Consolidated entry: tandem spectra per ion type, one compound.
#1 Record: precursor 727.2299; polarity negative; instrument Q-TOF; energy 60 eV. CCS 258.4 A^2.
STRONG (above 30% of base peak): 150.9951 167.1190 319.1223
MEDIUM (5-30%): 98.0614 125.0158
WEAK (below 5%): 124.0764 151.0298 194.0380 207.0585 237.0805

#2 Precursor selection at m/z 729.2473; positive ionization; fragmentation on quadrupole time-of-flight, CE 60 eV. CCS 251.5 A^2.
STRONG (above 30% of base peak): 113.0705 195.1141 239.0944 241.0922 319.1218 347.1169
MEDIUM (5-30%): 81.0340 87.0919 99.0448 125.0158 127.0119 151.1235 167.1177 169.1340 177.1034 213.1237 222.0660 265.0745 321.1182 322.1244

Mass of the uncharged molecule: 364.1186 from 727.2299 as [2M-H]-, 364.1200 from 729.2473 as [2M+H]+.
What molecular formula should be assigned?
C18H21ClN2O4
Write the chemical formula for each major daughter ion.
from the [2M+H]+ precursor, 265.0745 C13H14ClN2O2+, 239.0944 C12H16ClN2O+, 169.1340 C9H17N2O+, 113.0705 C5H9N2O+, 87.0919 C4H11N2+
Putative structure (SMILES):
O=C(Cc1cccc(Cl)c1)N1CCN(C(=O)C2(C(=O)O)CCC2)CC1
Common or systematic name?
1-{4-[2-(3-chlorophenyl)acetyl]piperazine-1-carbonyl}cyclobutane-1-carboxylic acid
